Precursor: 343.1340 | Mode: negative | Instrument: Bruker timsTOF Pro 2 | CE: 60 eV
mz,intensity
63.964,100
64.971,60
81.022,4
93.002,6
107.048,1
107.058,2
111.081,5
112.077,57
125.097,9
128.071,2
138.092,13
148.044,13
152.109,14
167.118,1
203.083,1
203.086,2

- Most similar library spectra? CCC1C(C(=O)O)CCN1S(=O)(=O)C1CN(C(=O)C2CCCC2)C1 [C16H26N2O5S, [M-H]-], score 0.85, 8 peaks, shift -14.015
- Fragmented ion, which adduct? [M-H]-
- Formulas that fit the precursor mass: C15H24N2O5S (+2.0 ppm), C14H26ClFO6 (+3.1 ppm), C11H23F2N4O4P (-3.6 ppm), C17H22F2O5 (-6.5 ppm); 70 CHNOPSFCl formulas within 10 ppm
- What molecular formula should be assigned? C15H24N2O5S
- Formula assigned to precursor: C15H23N2O5S-
- SMILES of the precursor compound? N1(S(=O)(=O)C2CN(C(=O)C3CCCC3)C2)CCCC(C(=O)O)C1
